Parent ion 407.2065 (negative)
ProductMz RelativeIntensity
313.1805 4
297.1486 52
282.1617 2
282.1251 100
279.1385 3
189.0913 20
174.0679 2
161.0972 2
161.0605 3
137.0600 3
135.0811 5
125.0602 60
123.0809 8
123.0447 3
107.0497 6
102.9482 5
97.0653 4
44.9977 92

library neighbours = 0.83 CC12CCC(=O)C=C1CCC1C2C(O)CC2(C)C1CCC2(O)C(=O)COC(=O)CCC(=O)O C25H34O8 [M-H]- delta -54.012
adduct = [M+HCOO]-
neutral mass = 362.2093
formula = C21H30O5
fragments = 297.1486 C19H21O3-; 282.1251 C18H18O3-; 189.0913 C12H13O2-; 135.0811 C9H11O-; 125.0602 C7H9O2-; 123.0809 C8H11O-; 107.0497 C7H7O-; 97.0653 C6H9O-
np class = Terpenoids > Steroids > Pregnane steroids
smiles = CC12CCC(=O)C=C1CCC1C2C(O)CC2(C)C1CCC2(O)C(=O)CO
name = hydrocortisone
instrument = Orbitrap ID-X
collision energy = NCE 60
